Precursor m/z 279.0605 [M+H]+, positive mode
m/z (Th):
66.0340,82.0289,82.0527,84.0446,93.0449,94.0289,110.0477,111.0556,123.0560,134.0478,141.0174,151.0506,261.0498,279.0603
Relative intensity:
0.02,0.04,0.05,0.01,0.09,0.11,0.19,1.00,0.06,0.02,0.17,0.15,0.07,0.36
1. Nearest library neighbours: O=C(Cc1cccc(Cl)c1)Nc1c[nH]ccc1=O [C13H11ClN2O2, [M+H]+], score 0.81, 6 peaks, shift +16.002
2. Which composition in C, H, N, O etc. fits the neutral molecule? C13H11FN2O2S
3. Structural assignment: O=C(CSc1ccc(F)cc1)Nc1ncccc1O
4. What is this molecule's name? 2-[(4-fluorophenyl)sulfanyl]-N-(3-hydroxypyridin-2-yl)acetamide
5. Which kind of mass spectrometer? Bruker timsTOF Pro 2
6. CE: stepped 20/40/60 eV
7. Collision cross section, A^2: 159.5
